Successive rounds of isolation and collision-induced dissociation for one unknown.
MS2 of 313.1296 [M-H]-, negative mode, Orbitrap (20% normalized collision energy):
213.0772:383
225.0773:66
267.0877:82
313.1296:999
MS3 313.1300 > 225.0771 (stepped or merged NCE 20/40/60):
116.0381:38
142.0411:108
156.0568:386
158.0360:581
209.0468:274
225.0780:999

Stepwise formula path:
C16H17N4O3- -(C4H8O2)-> C12H9N4O-
Q: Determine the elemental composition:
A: C16H18N4O3
Q: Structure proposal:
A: CCOC(=O)CCc1c(C)[nH]n(-c2nc3ccccc3[nH]2)c1=O
